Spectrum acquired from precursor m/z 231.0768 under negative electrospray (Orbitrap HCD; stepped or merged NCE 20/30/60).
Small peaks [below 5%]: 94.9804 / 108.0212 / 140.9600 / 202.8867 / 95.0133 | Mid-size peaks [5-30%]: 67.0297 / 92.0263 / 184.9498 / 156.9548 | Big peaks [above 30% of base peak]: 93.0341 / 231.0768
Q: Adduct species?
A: [M-H]-
Q: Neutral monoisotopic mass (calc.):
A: 232.0848
Q: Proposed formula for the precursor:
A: C12H11N2O3-
Q: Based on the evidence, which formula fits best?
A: C12H12N2O3
Q: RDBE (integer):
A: 8
Q: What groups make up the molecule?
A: carboxylic acid, benzene ring, imidazole
Q: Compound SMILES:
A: O=C(O)c1ccc(OCCn2ccnc2)cc1
Q: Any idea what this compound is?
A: Dazoxiben
